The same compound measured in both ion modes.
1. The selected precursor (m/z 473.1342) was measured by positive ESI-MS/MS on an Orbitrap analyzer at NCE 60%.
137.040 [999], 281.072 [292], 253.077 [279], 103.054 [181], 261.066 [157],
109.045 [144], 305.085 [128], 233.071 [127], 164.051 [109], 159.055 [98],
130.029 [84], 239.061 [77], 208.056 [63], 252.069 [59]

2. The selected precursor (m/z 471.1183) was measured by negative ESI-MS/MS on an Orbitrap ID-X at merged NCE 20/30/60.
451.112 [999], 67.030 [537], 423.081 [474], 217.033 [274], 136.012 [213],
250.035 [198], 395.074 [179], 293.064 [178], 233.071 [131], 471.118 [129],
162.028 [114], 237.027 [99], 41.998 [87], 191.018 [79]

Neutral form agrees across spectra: 472.1269 from 473.1342 as [M+H]+, 472.1256 from 471.1183 as [M-H]-.
Formula: C22H16F4N6O2
Fragments: from the [M+H]+ precursor, 281.072 C16H10FN2O2+, 261.066 C16H9N2O2+, 253.077 C15H10FN2O+, 137.040 C8H6FO+, 109.045 C7H6F+
Smiles: c1(Cc2ccc(F)c(C(=O)N3CCn4nc(C(F)(F)F)nc4C3)c2)n[nH]c(=O)c2ccccc12
Name: Fluzoparib
